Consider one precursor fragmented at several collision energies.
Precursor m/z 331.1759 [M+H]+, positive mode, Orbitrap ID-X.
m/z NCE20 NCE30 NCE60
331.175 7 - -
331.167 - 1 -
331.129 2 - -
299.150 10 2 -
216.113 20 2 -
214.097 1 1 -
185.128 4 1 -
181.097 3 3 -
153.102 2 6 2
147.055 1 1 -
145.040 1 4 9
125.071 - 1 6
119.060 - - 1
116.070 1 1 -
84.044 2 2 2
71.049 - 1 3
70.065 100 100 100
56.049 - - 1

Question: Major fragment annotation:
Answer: 299.150 C16H19N4O2+, 216.113 C12H14N3O+, 70.065 C4H8N+
Question: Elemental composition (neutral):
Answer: C17H22N4O3
Question: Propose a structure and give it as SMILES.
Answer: COCCCNC(=O)N1CCCC1c1nc(-c2ccccc2)no1
Question: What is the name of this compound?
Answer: N-(3-methoxypropyl)-2-(3-phenyl-1,2,4-oxadiazol-5-yl)pyrrolidine-1-carboxamide
